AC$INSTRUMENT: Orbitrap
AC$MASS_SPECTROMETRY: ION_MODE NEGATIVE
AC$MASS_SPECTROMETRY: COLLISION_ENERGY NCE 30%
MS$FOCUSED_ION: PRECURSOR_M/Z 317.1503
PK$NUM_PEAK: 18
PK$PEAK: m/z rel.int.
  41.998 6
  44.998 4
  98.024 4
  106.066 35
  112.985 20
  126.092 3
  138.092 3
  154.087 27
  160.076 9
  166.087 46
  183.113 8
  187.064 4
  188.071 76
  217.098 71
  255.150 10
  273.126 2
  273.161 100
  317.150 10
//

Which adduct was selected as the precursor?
[M-H]-
Identify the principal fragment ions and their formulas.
273.161 C16H21N2O2-; 255.150 C16H19N2O-; 217.098 C12H13N2O2-; 188.071 C11H10NO2-; 166.087 C9H12NO2-; 160.076 C10H10NO-; 154.087 C8H12NO2-; 106.066 C7H8N-
Deduce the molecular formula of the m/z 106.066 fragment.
C7H8N-
Best-fit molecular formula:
C17H22N2O4
Assigned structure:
Cc1ccc(NC(=O)C2CC(=O)N(CC(C)C)C2)cc1C(=O)O
